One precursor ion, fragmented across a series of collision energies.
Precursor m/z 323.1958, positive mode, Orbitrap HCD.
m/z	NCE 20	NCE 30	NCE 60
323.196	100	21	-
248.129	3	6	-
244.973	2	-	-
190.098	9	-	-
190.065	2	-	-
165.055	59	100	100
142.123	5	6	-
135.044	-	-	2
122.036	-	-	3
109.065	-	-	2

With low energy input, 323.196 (C17H27N2O4+) is the prominent product ion; with high energy input, 165.055 (C9H9O3+) is.
1. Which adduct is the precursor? [M+H]+
2. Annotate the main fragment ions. 165.055 C9H9O3+
3. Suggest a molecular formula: C17H26N2O4
4. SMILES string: O(C)CCN1CCC(NC(=O)c2ccc(OC)cc2OC)CC1
